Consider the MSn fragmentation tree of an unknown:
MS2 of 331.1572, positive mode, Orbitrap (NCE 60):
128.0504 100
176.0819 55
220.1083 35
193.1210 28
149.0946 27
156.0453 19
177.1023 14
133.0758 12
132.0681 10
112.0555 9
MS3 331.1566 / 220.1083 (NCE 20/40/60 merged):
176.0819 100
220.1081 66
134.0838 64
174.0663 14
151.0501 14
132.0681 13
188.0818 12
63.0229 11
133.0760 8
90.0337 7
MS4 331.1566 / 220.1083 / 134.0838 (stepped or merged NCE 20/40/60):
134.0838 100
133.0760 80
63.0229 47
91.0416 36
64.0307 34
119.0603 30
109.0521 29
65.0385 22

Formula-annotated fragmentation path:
C17H20FN4O2+, minus C6H6FN gives C11H14N3O2+, minus C3H4NO2 gives C8H10N2+
- How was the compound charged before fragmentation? [M+H]+
- From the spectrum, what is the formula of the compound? C17H19FN4O2
- Structure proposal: c1(C)cc(F)cnc1C(=O)NCc1ccnc(N2CCOCC2)c1
